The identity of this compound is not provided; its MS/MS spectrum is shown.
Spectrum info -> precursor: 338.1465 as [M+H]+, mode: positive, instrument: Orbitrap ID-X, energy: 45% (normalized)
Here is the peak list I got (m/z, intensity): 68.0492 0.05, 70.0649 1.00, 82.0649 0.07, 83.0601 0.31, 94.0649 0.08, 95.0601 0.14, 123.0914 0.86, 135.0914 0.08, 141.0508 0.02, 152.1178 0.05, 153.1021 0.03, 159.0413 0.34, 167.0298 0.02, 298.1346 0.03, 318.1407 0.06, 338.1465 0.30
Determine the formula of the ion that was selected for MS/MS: C17H19F3N3O+. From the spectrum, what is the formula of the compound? C17H18F3N3O. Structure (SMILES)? C(C(=O)N1CC(Cn2ccnc2C)C1)c1cccc(C(F)(F)F)c1. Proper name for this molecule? 1-{3-[(2-methyl-1H-imidazol-1-yl)methyl]azetidin-1-yl}-2-[3-(trifluoromethyl)phenyl]ethan-1-one.
